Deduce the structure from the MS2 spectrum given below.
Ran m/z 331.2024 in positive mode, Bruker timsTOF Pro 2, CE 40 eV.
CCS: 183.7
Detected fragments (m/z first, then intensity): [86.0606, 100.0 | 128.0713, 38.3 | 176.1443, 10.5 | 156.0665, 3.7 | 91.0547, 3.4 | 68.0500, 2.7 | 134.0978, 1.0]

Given [M+H]+, one obtains M = 331.2024 - 1.0073 = 330.1951 Da.
Formula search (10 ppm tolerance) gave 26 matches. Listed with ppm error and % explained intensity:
C16H27FN2O4 -1.1 ppm, 100%
C19H26N2O3 +2.4 ppm, 100%
C13H27N6O2P +5.5 ppm, 100%
Equal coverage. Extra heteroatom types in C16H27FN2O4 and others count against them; C19H26N2O3 stands (+2.4 ppm, RDBE 8).
The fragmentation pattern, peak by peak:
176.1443 C12H18N+, loss of C7H9NO3
156.0665 C7H10NO3+, loss of C12H17N
128.0713 C6H10NO2+, loss of C13H17NO
91.0547 C7H7+, loss of C12H20N2O3
86.0606 C4H8NO+, loss of C15H19NO2
Product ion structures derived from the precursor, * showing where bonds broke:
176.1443 *N1CC(c2ccccc2)(C(C)C)C1
156.0665 *C(=O)C1CC(O)CN1C(C)=O
128.0713 *C1CC(O)CN1C(C)=O
86.0606 *C1CC(O)CN1*
Record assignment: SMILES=CC(=O)N1CC(O)CC1C(=O)N1CC(c2ccccc2)(C(C)C)C1; formula=C19H26N2O3
